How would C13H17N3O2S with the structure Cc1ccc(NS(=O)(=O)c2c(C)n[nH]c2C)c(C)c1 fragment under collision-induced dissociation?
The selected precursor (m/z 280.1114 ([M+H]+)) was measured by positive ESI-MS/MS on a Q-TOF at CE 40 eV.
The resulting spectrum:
#m/z	I(rel)	ion
77.038	0.03	C6H5+
81.044	0.03	C4H5N2+
91.054	0.02	C7H7+
95.061	0.22	C5H7N2+
96.068	1.00	C5H8N2+
97.076	0.32	C5H9N2+
106.066	0.40	C7H8N+
120.081	0.63	C8H10N+
121.088	0.52	C8H11N+
161.038	0.25
Collision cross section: 164.9
